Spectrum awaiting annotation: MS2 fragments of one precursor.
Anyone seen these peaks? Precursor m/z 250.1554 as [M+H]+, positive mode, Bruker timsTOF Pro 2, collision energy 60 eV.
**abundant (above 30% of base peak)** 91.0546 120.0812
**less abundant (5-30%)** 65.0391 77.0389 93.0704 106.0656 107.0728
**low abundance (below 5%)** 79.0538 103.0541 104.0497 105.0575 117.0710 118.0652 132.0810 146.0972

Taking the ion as [M+H]+, the neutral mass is 250.1554 - 1.0073 = 249.1481 Da.
Searched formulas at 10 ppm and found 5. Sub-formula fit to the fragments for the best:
C13H19N3O2 +1.6 ppm, 100%
C10H20FN3O3 -3.0 ppm, 2%
C8H20ClN7 +5.0 ppm, 0%
C11H24NO3P -5.0 ppm, 0%
C12H24ClNO2 -5.8 ppm, 0%
The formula C13H19N3O2 best accounts for the observed fragments, at +1.6 ppm and RDBE 6.
Annotated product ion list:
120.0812 C8H10N+, loss of C5H10N2O2
118.0652 C8H8N+, loss of C5H12N2O2
107.0728 C7H9N+, loss of C6H11N2O2
106.0656 C7H8N+, loss of C6H12N2O2
93.0704 C7H9+, loss of C6H11N3O2
91.0546 C7H7+, loss of C6H13N3O2
77.0389 C6H5+, loss of C7H15N3O2; phenyl
Here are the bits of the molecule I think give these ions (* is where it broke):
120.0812 *CN(*)c1ccccc1C
118.0652 *CN(*)c1ccccc1C
107.0728 *N(*)c1ccccc1C
106.0656 *N(*)c1ccccc1C
Our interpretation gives {2-[(2-methylphenyl)(propan-2-yl)amino]acetyl}urea (C13H19N3O2): Cc1ccccc1N(CC(=O)NC(N)=O)C(C)C
